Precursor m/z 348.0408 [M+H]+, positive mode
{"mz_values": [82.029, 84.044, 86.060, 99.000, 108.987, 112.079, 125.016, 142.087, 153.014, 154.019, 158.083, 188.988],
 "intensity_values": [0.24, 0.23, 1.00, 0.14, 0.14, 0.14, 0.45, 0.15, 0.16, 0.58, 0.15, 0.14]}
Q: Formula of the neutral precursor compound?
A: C14H15Cl2NO5
Q: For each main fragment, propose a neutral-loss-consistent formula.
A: 125.016 C7H6Cl+, 86.060 C4H8NO+, 82.029 C4H4NO+
Q: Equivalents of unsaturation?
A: 7
Q: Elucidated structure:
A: CC(Oc1cccc(Cl)c1Cl)C(=O)N1CCOC(C(=O)O)C1
Q: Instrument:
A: Bruker timsTOF Pro 2
Q: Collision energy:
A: 60 eV
Q: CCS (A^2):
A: 171.6
